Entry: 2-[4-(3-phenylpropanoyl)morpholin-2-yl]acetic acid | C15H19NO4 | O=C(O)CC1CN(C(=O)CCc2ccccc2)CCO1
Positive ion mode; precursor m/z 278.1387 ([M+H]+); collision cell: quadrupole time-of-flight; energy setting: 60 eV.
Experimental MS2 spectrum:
m/z 105.070,100(C8H9+) 91.055,86(C7H7+) 77.039,40(C6H5+) 103.055,36(C8H7+) 79.055,35(C6H7+) 86.060,25(C4H8NO+) 100.076,5(C5H10NO+) 82.066,4(C5H8N+).
Collision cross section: 159.8
